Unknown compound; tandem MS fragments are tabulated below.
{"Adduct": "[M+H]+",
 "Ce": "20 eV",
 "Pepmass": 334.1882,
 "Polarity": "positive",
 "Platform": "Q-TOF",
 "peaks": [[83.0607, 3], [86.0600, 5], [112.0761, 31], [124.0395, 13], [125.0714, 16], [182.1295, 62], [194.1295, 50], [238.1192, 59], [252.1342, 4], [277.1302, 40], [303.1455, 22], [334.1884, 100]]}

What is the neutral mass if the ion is [M+H]+? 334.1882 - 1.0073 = 333.1809 Da.
Neutral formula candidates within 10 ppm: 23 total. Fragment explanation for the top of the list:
C16H23N5O3 +2.5 ppm, 100%
C11H24ClN9O +5.1 ppm, 100%
C10H24N9O2P +5.6 ppm, 100%
Parsimony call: C16H23N5O3 (+2.5 ppm, RDBE 8) beats C11H24ClN9O, which covers the fragments equally but needs more heteroatom kinds.
Consistent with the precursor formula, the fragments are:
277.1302 C13H17N4O3+, loss of C3H7N
238.1192 C11H16N3O3+, loss of C5H8N2
194.1295 C10H16N3O+, loss of C6H8N2O2
182.1295 C9H16N3O+, loss of C7H8N2O2
112.0761 C6H10NO+, loss of C10H14N4O2
Structural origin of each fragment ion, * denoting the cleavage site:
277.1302 *OC(CNC(=O)c1c(C)noc1C)C(*)c1ccnn1C
194.1295 *CC1OCCN(C)C1c1ccnn1C
182.1295 *C1OCCN(C)C1c1ccnn1C
112.0761 *CC1OCCN(C)C1*
The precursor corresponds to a C16H23N5O3 species with structure o1nc(C)c(C(=O)NCC2OCCN(C)C2c2ccnn2C)c1C.
